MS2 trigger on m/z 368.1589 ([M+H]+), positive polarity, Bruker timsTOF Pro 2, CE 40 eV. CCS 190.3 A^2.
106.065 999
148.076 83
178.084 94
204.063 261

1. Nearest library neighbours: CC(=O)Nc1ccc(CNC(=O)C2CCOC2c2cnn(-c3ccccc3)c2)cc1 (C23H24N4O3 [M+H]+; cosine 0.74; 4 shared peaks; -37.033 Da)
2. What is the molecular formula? C18H20F3N3O2
3. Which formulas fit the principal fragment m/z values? 204.063 C9H9F3NO+; 178.084 C8H11F3N+; 106.065 C7H8N+
4. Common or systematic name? N-[(4-acetamidophenyl)methyl]-2,5-dimethyl-1-(2,2,2-trifluoroethyl)-1H-pyrrole-3-carboxamide
5. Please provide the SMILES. CC(=O)Nc1ccc(CNC(=O)c2cc(C)n(CC(F)(F)F)c2C)cc1
